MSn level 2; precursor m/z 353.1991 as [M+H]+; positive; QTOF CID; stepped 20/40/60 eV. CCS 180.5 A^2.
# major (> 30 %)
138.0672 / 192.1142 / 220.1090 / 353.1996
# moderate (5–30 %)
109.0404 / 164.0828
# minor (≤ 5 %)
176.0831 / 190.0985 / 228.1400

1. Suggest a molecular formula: C17H25FN4O3
2. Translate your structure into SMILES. C1CN(c2nccc(OC)n2)CCC1C(=O)N1CCCC(F)(CO)C1
